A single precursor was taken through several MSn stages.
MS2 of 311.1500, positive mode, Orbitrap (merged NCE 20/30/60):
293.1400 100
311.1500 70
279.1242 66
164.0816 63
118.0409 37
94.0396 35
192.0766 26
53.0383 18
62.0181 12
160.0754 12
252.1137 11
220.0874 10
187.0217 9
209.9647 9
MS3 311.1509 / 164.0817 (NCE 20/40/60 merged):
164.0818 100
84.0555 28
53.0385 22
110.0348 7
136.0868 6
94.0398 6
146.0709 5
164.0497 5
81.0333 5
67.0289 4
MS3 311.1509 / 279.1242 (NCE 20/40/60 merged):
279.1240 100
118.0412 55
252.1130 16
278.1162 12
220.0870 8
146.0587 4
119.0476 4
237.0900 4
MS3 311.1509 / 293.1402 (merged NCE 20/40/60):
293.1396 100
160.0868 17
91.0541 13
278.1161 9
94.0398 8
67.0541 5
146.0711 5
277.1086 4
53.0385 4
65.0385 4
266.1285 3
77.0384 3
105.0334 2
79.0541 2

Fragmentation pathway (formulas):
C17H19N4O2+, minus CH4O gives C16H15N4O+
C17H19N4O2+, minus H2O gives C17H17N4O+
Q: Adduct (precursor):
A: [M+H]+
Q: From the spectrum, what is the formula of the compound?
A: C17H18N4O2
Q: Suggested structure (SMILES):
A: CCc1cc(C(=O)Nc2cc(C)ccc2OC)nc2ccnn12
Q: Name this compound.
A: 7-ETHYL-N-(2-METHOXY-5-METHYLPHENYL)PYRAZOLO[1,5-A]PYRIMIDINE-5-CARBOXAMIDE
